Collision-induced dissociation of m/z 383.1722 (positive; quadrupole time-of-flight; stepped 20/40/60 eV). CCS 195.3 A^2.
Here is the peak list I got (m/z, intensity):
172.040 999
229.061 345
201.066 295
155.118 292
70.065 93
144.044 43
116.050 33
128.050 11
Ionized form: [M+H]+
Based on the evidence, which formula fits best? C20H22N4O4
Give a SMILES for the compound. O=C(NCC(=O)N1CCCC1C(=O)NC1CC1)c1cnc2ccccc2c1O
